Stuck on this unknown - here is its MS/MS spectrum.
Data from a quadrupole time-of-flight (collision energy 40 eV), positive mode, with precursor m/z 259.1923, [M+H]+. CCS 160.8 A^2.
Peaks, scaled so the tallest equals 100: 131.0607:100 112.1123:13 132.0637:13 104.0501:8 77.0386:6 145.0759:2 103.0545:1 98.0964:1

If [M+H]+ is correct, the neutral compound is 259.1923 - 1.0073 = 258.1850 Da.
Within 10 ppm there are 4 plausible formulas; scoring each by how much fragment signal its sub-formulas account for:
C12H23FN4O -2.2 ppm, 10%
C15H22N4 +2.2 ppm, 91%
C14H27ClN2 -4.9 ppm, 10%
C14H26O4 +7.4 ppm, 0%
Scoring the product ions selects C15H22N4 (mass error +2.2 ppm, RDBE 7).
Can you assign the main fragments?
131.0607 C8H7N2+, loss of C7H16N2
112.1123 C7H14N+, loss of C8H9N3
77.0386 C6H5+, loss of C9H18N4; phenyl
Substructure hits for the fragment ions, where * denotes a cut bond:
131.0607 *Cc1n[nH]c2ccccc12
So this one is 1-[(1H-indazol-3-yl)methyl]azocan-3-amine, C15H22N4, with SMILES NC1CCCCCN(Cc2n[nH]c3ccccc23)C1.
